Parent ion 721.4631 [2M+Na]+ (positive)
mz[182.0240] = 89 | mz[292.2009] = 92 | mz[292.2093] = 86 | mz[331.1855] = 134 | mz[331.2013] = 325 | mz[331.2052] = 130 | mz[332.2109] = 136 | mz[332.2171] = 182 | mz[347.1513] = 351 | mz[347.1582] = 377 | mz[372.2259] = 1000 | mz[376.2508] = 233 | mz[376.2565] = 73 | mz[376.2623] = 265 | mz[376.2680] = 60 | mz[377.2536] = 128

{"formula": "C19H31N3O3", "smiles": "CC(C)C1CC(CC(=O)Nc2cc(C3CCCOC3)nn2C)CCO1", "instrument": "Bruker timsTOF Pro 2", "collision_energy": "40 eV", "ccs": "264.3"}
